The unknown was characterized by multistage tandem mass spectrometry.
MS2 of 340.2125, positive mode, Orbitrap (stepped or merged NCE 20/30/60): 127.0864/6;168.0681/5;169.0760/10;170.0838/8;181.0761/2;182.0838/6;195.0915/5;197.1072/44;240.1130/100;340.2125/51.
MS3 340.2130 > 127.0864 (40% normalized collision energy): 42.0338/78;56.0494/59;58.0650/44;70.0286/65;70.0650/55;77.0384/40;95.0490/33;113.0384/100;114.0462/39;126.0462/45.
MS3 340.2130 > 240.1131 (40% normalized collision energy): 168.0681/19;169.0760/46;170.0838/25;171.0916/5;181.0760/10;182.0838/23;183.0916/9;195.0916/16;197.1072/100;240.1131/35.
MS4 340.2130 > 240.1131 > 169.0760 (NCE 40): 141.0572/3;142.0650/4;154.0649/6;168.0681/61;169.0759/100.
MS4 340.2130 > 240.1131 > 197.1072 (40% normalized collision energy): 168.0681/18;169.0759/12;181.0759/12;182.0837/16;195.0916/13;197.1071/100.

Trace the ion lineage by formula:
C19H26N5O+ -(C13H15N3)-> C6H11N2O+
C19H26N5O+ -(C5H12N2)-> C14H14N3O+ -(C3H5NO)-> C11H9N2+
C19H26N5O+ -(C5H12N2)-> C14H14N3O+ -(CHNO)-> C13H13N2+
- Precursor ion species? [M+H]+
- Formula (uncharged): C19H25N5O
- Propose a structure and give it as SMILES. CN1CCN(C(=O)N2CCC(c3ccc4cccnc4n3)CC2)CC1
- Name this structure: 2-[1-(4-methylpiperazine-1-carbonyl)piperidin-4-yl]-1,8-naphthyridine
